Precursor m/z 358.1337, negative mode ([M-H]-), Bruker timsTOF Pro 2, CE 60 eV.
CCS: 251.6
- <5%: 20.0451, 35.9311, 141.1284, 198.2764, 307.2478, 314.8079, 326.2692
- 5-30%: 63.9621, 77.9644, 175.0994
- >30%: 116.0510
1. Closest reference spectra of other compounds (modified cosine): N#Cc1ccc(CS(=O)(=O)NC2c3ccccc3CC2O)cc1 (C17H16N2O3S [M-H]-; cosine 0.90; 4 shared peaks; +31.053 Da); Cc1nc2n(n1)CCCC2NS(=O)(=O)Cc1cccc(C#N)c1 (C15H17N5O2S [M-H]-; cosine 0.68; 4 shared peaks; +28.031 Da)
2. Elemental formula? C17H21N5O2S
3. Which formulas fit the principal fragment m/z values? 116.0510 C8H6N-; 77.9644 NO2S-; 63.9621 O2S-
4. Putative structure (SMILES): c1cc(C#N)cc(CS(=O)(=O)NC2CCCn3nc(C(C)C)nc32)c1
